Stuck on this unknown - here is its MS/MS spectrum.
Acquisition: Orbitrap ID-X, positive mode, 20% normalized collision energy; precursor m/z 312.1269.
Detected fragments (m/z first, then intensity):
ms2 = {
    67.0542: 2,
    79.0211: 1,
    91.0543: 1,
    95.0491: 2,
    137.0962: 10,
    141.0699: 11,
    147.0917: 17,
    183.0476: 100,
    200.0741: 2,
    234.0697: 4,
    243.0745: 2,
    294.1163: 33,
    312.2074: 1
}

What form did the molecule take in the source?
[M+H]+
Elemental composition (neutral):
C15H21NO4S
Canonical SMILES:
CC(C)c1ccc(S(=O)(=O)NC2CCC(C(=O)O)C2)cc1
Compound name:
rac-(1R,3S)-3-[4-(propan-2-yl)benzenesulfonamido]cyclopentane-1-carboxylic acid
